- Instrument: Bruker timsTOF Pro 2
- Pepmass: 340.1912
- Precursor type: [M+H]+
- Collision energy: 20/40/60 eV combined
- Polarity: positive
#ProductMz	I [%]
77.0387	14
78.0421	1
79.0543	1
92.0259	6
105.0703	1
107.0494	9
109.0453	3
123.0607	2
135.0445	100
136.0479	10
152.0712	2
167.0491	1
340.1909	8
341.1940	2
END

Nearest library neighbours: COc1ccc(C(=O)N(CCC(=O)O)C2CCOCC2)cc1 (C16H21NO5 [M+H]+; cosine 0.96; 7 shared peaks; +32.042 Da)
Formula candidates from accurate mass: C21H25NO3 (+1.4 ppm), C16H34ClNS2 (+5.3 ppm), C14H30NO6P (+8.4 ppm); 33 CHNOPSFCl formulas within 10 ppm
What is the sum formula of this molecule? C21H25NO3
Determine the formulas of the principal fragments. 135.0445 C8H7O2+, 107.0494 C7H7O+, 77.0387 C6H5+
Substructure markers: 135.0445 = methylenedioxybenzyl or methoxybenzoyl; 77.0387 = phenyl
Compound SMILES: COc1ccc(C(=O)NCC2(c3ccccc3C)CCOCC2)cc1
